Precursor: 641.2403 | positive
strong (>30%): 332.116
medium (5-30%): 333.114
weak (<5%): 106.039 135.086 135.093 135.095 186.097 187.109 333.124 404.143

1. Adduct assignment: [2M+Na]+
2. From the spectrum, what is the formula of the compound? C13H19N5O2S
3. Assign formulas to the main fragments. 135.093 C8H11N2+
4. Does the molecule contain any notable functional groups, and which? sulfonamide, imidazole, pyrazole
5. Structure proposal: CN(Cc1cn2c(n1)CCCC2)S(=O)(=O)c1cnn(C)c1
6. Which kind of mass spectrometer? Bruker timsTOF Pro 2
7. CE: 60 eV
8. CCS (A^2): 250.3
